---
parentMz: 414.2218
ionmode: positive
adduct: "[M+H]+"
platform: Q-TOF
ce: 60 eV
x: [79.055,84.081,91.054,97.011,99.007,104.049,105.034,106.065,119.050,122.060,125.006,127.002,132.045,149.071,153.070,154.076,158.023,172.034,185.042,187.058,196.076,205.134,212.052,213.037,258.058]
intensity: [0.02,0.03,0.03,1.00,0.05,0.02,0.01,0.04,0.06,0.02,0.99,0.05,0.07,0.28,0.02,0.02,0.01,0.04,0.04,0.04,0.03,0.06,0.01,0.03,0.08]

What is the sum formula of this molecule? C23H31N3O2S. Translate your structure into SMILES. CCC(C)NC(=O)c1cccc(CNC(=O)c2ccc(CN3CCCCC3)s2)c1. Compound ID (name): N-({3-[(butan-2-yl)carbamoyl]phenyl}methyl)-5-[(piperidin-1-yl)methyl]thiophene-2-carboxamide.
